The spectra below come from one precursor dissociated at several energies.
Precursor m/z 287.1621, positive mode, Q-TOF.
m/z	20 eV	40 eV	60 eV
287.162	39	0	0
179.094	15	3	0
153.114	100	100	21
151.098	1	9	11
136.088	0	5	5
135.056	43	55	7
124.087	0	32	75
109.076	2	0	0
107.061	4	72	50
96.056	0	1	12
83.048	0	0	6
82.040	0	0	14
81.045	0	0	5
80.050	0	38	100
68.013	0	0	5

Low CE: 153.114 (C7H13N4+) most intense. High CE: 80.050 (C5H6N+) most intense.
Question: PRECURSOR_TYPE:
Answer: [M+H]+
Question: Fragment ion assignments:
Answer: 179.094 C8H11N4O+; 153.114 C7H13N4+; 151.098 C7H11N4+; 135.056 C7H7N2O+; 124.087 C6H10N3+; 107.061 C6H7N2+; 96.056 C4H6N3+; 82.040 C3H4N3+
Question: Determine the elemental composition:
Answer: C14H18N6O
Question: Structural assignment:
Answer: C1(c2n[nH]cc2C(=O)N2CCCC(c3nnc[nH]3)C2)CC1
